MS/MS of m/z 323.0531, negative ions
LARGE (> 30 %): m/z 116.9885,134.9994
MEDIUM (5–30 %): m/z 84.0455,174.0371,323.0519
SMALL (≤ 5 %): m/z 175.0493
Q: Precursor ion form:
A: [M-H]-
Q: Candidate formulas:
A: C14H16N2O3S2 (+0.4 ppm), C9H9ClN10O2 (+1.6 ppm), C14H10F6O2 (+5.8 ppm), C9H18ClFO9 (-6.1 ppm), C10H17F4O3PS (+9.8 ppm); 96 CHNOPSFCl formulas within 10 ppm
Q: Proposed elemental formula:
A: C14H16N2O3S2
Q: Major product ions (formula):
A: 174.0371 C10H8NS-, 134.9994 C3H5NO3S-, 116.9885 C3H3NO2S-
Q: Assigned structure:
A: Cc1nc(-c2ccccc2)sc1CS(=O)(=O)C(C)C(N)=O
Q: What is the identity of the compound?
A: 2-[(4-methyl-2-phenyl-1,3-thiazol-5-yl)methanesulfonyl]propanamide
Q: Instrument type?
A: Bruker timsTOF Pro 2
Q: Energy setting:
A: 20 eV
Q: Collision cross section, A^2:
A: 174.6
